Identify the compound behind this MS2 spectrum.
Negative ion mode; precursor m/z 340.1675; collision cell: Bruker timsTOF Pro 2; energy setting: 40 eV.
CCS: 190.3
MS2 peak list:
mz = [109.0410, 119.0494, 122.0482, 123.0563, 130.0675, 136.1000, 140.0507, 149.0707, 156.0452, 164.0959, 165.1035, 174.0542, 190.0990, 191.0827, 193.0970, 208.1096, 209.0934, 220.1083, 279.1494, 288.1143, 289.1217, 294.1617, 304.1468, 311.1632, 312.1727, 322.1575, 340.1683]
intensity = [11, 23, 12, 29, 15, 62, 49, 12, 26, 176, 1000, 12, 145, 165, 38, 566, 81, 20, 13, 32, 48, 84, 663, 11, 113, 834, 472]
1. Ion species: [M-H]-
2. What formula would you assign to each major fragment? 322.1575 C19H20N3O2-; 304.1468 C19H18N3O-; 208.1096 C10H14N3O2-; 165.1035 C9H13N2O-; 164.0959 C9H12N2O-
3. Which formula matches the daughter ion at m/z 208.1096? C10H14N3O2-
4. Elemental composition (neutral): C19H23N3O3
5. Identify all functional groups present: amide; alcohol; benzene ring; pyrimidine
6. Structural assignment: Cc1nc(C(C)(C)C)[nH]c(=O)c1C(=O)NC1c2ccccc2CC1O
